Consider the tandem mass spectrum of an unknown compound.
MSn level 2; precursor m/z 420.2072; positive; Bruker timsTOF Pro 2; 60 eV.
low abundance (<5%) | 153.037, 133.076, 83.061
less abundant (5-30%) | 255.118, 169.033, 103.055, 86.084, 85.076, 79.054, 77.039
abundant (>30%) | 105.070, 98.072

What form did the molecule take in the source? [M+H]+. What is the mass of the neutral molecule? 419.1991. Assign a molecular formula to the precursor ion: C20H30N5O3S+. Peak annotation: 105.070 C8H9+, 98.072 C4H8N3+, 85.076 C4H9N2+. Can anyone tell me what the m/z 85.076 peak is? C4H9N2+. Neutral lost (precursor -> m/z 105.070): C12H21N5O3S. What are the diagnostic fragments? 77.039 = phenyl. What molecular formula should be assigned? C20H29N5O3S. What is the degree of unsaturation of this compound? 9. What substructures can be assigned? amide, sulfonamide, benzene ring, piperazine. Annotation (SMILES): Cc1nc(C)n(C(C)CC(=O)N2CCN(S(=O)(=O)c3ccc(C)c(C)c3)CC2)n1.
